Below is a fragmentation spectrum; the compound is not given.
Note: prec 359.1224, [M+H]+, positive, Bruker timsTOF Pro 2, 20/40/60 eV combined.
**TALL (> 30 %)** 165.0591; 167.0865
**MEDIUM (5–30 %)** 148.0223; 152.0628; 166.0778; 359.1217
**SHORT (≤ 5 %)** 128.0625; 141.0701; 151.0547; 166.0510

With [M+H]+ as the ion type, we get M = 359.1224 - 1.0073 = 358.1151.
A 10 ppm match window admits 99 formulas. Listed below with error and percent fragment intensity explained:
C11H15FN8O5 +0.5 ppm, 100%
C22H18N2OS +3.2 ppm, 100%
C14H14N8O4 +3.7 ppm, 100%
C18H18N2O6 -3.8 ppm, 100%
Fragments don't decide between C22H18N2OS and C14H14N8O4 here. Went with C22H18N2OS (+3.2 ppm, RDBE 15).
Explaining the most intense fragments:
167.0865 C13H11+, loss of C9H8N2OS
166.0778 C13H10+, loss of C9H9N2OS
148.0223 C8H6NS+, loss of C14H13NO
Rough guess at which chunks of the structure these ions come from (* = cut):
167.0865 *C(c1ccccc1)c1ccccc1
166.0778 *C(c1ccccc1)c1ccccc1
148.0223 *Cc1nc2ccccc2s1
Here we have N-[(1,3-benzothiazol-2-yl)methyl]-2,2-diphenylacetamide, C22H18N2OS, whose SMILES is O=C(NCc1nc2ccccc2s1)C(c1ccccc1)c1ccccc1.
Some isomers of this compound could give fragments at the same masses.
